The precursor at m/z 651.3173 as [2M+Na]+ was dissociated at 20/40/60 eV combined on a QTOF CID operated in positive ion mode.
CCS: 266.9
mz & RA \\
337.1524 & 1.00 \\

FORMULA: C18H22N2O3
